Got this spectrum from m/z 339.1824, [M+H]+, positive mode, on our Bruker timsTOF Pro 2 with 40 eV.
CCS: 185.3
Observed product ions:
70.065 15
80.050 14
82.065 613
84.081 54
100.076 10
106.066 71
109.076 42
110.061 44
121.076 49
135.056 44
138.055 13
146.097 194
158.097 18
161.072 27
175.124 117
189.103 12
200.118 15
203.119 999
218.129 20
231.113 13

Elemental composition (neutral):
C19H22N4O2
Compound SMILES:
Cc1cccc(NC(=O)C2CCCN2CC(=O)Nc2ccccc2)n1
Can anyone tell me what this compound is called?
(2S)-N-(6-methylpyridin-2-yl)-1-[(phenylcarbamoyl)methyl]pyrrolidine-2-carboxamide
